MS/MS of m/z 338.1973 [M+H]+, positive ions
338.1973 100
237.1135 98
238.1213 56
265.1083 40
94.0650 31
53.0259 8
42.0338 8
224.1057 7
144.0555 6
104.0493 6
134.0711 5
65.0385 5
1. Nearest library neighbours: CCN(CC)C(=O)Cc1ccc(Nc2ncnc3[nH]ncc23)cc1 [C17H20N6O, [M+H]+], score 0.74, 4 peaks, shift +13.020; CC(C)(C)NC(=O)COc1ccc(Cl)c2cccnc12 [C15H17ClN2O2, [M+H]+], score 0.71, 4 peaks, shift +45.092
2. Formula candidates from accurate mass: C15H28FNO6 (-0.1 ppm), C11H24F5N5O (-0.2 ppm), C19H23N5O (-0.7 ppm), C11H27N7O3S (+1.2 ppm), C16H32FNOS2 (-2.7 ppm); 11 CHNOPSFCl formulas within 5 ppm
3. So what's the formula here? C19H23N5O
4. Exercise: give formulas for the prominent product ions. 265.1083 C15H13N4O+, 237.1135 C14H13N4+, 94.0650 C6H8N+, 53.0259 C3H3N+, 42.0338 C2H4N+
5. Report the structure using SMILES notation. Cc1nc2nc(-c3ccccc3)nn2c(C)c1CC(=O)NCCCC
6. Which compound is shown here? N-BUTYL-2-{5,7-DIMETHYL-2-PHENYL-[1,2,4]TRIAZOLO[1,5-A]PYRIMIDIN-6-YL}ACETAMIDE
7. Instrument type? Orbitrap ID-X, MSn scans merged into one pseudo-MS2
8. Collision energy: NCE 20/40/60 merged
